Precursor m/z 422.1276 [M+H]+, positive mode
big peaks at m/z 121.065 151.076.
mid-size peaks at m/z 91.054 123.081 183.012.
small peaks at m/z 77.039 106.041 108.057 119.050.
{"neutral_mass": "421.1195", "candidate_formulas": "C10H19ClF3N9O4 (+0.6 ppm), C20H27Cl2F2NS (-1.4 ppm), C20H23NO7S (+1.9 ppm), C13H18ClF6N7 (-3.1 ppm), C12H26F2N5O3PS2 (+4.9 ppm); 195 CHNOPSFCl formulas within 10 ppm", "formula": "C20H23NO7S", "name": "3-(2,3-dihydro-1,4-benzodioxine-6-sulfonyl)-N-[(2,5-dimethoxyphenyl)methyl]propanamide", "smiles": "c1(OC)ccc(OC)cc1CNC(=O)CCS(=O)(=O)c1ccc2c(c1)OCCO2", "instrument": "Bruker timsTOF Pro 2", "collision_energy": "40 eV", "ccs": "202.6"}
